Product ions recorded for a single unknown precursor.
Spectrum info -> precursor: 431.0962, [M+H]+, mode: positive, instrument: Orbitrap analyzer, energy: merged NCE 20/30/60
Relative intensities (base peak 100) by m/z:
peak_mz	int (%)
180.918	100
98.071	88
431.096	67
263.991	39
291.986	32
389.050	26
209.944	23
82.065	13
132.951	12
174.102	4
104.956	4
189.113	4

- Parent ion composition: C17H24ClN4O3S2+
- Which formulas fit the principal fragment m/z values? 389.050 C14H18ClN4O3S2+, 291.986 C10H11ClNO3S2+, 263.991 C9H11ClNO2S2+, 209.944 C5H5ClNO2S2+, 180.918 C4H2ClO2S2+, 174.102 C10H12N3+, 98.071 C4H8N3+, 82.065 C5H8N+
- Losses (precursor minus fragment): C3H6 (propene) to 389.050
- What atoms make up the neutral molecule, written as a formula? C17H23ClN4O3S2
- Degree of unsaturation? 8
- What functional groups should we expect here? amide, sulfonamide, piperidine, thiophene, pyrazole, aryl chloride
- Candidate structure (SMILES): c1c(C)nn(C(C)C)c1NC(=O)C1CCN(S(=O)(=O)c2ccc(Cl)s2)CC1
